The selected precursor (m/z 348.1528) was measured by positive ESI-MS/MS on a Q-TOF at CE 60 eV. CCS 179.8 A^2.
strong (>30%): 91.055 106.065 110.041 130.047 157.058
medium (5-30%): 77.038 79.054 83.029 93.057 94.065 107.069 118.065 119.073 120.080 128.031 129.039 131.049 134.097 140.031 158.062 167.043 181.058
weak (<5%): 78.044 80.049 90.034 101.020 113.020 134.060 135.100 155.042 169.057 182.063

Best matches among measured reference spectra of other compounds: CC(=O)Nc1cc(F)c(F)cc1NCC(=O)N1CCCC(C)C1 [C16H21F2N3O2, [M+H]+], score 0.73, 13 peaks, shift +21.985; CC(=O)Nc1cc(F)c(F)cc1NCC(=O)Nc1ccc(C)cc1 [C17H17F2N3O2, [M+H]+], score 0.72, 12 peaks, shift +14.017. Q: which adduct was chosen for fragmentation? [M+H]+. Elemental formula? C18H19F2N3O2. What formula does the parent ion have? C18H20F2N3O2+. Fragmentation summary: 157.058 C7H7F2N2+, 130.047 C6H6F2N+, 110.041 C6H5FN+, 106.065 C7H8N+, 91.055 C7H7+. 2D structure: CCN(C(=O)CNc1cc(F)c(F)cc1NC(C)=O)c1ccccc1.
